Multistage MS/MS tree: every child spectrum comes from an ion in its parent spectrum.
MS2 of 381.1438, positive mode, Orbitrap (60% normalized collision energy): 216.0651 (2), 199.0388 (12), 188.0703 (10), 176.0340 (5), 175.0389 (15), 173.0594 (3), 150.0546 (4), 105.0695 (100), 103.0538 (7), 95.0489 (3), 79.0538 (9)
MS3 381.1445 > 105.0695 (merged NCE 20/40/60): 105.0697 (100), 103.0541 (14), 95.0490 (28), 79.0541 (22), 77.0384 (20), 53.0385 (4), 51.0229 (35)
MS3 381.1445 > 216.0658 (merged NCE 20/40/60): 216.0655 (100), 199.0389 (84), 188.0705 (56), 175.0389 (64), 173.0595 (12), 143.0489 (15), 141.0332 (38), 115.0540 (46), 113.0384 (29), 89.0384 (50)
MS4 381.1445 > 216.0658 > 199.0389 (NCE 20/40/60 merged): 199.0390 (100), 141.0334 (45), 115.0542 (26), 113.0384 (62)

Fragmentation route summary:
C21H21N2O5+ -(C13H12N2O5)-> C8H9+
C21H21N2O5+ -(C9H11NO2)-> C12H10NO3+ -(H3N)-> C12H7O3+
{"adduct": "[M+H]+", "formula": "C21H20N2O5", "smiles": "C1(C)=C(C(=O)OCCc2ccccc2)C(c2ccc3c(c2)OCO3)NC(=O)N1", "name": "2-phenylethyl 4-(1,3-benzodioxol-5-yl)-6-methyl-2-oxo-1,2,3,4-tetrahydropyrimidine-5-carboxylate"}
